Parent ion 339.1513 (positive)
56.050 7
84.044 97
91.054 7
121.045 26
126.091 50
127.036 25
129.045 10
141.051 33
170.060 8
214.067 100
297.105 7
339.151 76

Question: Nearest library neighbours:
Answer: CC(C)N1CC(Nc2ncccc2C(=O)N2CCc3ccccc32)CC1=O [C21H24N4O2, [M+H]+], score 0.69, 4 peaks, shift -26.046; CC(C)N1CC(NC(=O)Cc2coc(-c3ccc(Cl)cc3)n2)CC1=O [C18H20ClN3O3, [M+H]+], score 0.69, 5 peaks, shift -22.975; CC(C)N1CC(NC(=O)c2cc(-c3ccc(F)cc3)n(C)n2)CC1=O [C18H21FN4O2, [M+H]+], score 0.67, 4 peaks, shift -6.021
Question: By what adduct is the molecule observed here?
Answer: [M+H]+
Question: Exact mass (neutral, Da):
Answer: 338.1442
Question: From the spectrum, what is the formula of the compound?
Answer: C17H20F2N2O3
Question: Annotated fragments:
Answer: 214.067 C10H10F2NO2+, 141.051 C8H7F2+, 126.091 C7H12NO+, 121.045 C8H6F+, 84.044 C4H6NO+
Question: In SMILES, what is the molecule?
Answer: CC(C)N1C(=O)CCC1C(=O)NC1(c2c(F)cccc2F)COC1
Question: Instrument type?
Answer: Orbitrap ID-X
Question: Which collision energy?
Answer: NCE 15/20/30/60 merged
